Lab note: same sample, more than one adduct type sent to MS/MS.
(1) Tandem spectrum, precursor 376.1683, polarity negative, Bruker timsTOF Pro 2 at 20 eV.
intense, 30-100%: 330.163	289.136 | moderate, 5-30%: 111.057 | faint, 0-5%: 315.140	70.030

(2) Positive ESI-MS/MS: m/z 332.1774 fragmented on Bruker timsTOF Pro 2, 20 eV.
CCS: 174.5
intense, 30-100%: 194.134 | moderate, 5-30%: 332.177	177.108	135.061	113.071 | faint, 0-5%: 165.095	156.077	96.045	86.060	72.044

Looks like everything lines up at 331.1701 from 376.1683 as [M+HCOO]-; 331.1701 from 332.1774 as [M+H]+ neutral.
formula	C18H22FN3O2
fragments	from the [M+H]+ precursor, 194.134 C12H17FN+, 177.108 C12H14F+, 156.077 C6H10N3O2+, 135.061 C9H8F+, 113.071 C5H9N2O+
smiles	Cc1noc(C)c1NC(=O)NC1(C(C)(C)c2ccc(F)cc2)CC1
name	1-(3,5-dimethyl-1,2-oxazol-4-yl)-3-{1-[2-(4-fluorophenyl)propan-2-yl]cyclopropyl}urea
